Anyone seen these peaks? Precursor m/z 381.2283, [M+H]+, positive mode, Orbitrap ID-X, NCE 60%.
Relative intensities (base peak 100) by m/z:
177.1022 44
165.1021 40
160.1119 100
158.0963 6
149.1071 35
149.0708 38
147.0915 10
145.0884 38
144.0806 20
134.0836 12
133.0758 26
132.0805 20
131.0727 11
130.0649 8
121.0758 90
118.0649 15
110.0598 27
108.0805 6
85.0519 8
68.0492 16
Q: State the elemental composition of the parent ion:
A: C22H29N4O2+
Q: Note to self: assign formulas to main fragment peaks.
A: 177.1022 C10H13N2O+, 165.1021 C9H13N2O+, 160.1119 C11H14N+, 149.1071 C9H13N2+, 149.0708 C8H9N2O+, 145.0884 C10H11N+, 133.0758 C8H9N2+, 121.0758 C7H9N2+
Q: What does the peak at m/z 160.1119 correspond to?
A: C11H14N+
Q: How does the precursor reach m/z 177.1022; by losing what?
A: C12H16N2O
Q: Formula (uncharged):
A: C22H28N4O2
Q: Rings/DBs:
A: 11
Q: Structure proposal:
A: CN(C)c1ccc(C2(C(=O)NCc3cccnc3N3CCOCC3)CC2)cc1
